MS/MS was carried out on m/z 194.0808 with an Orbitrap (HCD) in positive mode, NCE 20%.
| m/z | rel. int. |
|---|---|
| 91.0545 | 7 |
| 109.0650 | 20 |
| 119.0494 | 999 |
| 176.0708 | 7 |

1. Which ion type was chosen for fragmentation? [M+H]+
2. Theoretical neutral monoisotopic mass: 193.0739
3. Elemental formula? C10H11NO3
4. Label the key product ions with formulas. 119.0494 C8H7O+
5. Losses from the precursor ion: C2H5NO2 (glycine) to 119.0494
6. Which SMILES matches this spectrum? Cc1cccc(C(=O)NCC(=O)O)c1
7. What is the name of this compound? 3-Methylhippuric acid
